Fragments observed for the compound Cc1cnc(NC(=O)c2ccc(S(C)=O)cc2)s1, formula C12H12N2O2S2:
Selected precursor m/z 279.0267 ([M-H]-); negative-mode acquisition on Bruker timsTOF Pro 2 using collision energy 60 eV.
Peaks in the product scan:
78.023 47%
79.030 32%
84.998 2% (C3H3NS-)
111.002 12% (C4H3N2S-)
112.011 100% (C4H4N2S-)
